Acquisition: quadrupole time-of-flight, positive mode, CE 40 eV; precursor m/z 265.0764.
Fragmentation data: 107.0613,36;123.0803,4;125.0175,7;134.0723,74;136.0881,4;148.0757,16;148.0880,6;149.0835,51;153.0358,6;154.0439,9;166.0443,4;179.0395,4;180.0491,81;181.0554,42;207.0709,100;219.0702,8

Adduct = [M+H]+
Neutral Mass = 264.0681
Precursor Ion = C11H13N4O2S+
Fragments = 219.0702 C10H11N4S+; 207.0709 C9H11N4S+; 181.0554 C7H9N4S+; 179.0395 C7H7N4S+; 149.0835 C7H9N4+
Neutral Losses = CH2O2 (formic acid (or H2O + CO)) to 219.0702
Formula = C11H12N4O2S
Rdbe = 8
Groups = lactone; thioether; pyrimidine
Smiles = Cc1cc(C)n2nc(SC3CCOC3=O)nc2n1
